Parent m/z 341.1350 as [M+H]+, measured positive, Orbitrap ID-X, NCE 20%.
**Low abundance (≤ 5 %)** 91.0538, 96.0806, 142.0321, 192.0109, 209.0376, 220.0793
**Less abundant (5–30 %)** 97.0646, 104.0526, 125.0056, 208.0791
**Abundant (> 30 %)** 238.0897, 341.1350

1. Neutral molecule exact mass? 340.1279
2. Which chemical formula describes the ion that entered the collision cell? C16H25N2O2S2+
3. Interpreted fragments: 238.0897 C12H16NO2S+, 208.0791 C11H14NOS+, 125.0056 C6H5OS+, 104.0526 C4H10NS+, 97.0646 C6H9O+
4. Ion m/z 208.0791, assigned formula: C11H14NOS+
5. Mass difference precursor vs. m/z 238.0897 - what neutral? C4H9NS
6. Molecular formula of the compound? C16H24N2O2S2
7. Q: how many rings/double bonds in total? 6
8. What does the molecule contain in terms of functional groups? amide, tertiary amine, thioether, thiophene
9. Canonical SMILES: Cc1csc(C(=O)NCC2(N3CCSCC3)CCOCC2)c1
